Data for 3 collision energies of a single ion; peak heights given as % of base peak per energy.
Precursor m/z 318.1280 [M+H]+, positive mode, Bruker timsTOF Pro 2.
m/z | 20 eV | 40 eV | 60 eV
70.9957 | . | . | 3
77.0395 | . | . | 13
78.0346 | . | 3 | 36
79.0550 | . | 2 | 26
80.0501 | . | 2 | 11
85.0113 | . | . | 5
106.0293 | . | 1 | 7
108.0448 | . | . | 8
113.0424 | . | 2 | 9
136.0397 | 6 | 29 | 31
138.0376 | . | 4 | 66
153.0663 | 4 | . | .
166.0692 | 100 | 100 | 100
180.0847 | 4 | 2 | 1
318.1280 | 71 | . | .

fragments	166.0692 C9H12NS+; 138.0376 C7H8NS+; 136.0397 C7H6NO2+; 80.0501 C5H6N+; 78.0346 C5H4N+
formula	C16H19N3O2S
smiles	COc1ncccc1C(=O)NCCc1nc2c(s1)CCCC2
